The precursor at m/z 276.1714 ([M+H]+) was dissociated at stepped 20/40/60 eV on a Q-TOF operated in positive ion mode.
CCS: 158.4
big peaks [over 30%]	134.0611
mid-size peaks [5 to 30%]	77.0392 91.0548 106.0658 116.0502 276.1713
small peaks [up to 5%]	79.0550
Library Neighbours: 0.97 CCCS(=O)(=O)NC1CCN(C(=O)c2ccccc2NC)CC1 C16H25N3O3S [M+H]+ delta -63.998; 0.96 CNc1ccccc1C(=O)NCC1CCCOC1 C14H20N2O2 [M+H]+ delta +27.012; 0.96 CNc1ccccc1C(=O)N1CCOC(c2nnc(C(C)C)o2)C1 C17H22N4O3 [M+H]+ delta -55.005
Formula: C15H21N3O2
Fragments: 134.0611 C8H8NO+, 116.0502 C8H6N+, 106.0658 C7H8N+, 91.0548 C7H7+, 79.0550 C6H7+, 77.0392 C6H5+
Smiles: CCC(=O)N1CCC(NC(=O)c2ccccc2NC)C1
